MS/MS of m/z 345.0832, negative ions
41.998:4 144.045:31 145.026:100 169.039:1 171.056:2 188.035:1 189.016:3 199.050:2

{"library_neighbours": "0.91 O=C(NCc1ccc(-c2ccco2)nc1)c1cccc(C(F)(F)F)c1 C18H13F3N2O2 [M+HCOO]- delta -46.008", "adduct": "[M+Cl]-", "candidate_formulas": "C10H14N8O4 (0.0 ppm), C18H18N2OS (-0.6 ppm), C17H20ClFO2 (+0.7 ppm), C12H17F3N2O4 (-0.8 ppm), C14H21ClF2O3 (-3.0 ppm); 22 CHNOPSFCl formulas within 5 ppm", "formula": "C18H18N2OS", "precursor_ion": "C18H18ClN2OS-", "instrument": "Orbitrap ID-X", "collision_energy": "NCE 60"}
